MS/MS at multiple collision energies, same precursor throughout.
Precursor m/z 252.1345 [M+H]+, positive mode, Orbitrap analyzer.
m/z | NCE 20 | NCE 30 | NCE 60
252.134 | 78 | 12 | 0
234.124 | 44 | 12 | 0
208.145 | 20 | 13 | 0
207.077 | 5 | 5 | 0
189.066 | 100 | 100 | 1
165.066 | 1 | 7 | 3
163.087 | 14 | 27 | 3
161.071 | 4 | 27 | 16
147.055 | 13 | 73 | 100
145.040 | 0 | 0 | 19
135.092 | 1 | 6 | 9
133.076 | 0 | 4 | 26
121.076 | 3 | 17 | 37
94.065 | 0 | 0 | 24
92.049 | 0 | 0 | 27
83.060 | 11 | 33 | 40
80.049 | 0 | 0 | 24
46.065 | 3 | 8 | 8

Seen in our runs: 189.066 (C10H9N2O2+) tops the low-energy scan, 147.055 (C8H7N2O+) tops the high-energy scan.
Predicted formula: C12H17N3O3. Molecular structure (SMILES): CCN1C(=O)CCC(C(=O)O)C1c1ccnn1C.
